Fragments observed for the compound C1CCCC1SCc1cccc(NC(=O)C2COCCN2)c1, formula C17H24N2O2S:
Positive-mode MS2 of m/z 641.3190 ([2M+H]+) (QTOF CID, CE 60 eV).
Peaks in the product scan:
<peaks>
219.114 | 12% [C12H15N2O2+]
191.118 | 14% [C11H15N2O+]
108.081 | 3% [C7H10N+]
86.061 | 100% [C4H8NO+]
84.045 | 4% [C4H6NO+]
</peaks>
CCS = 246.7
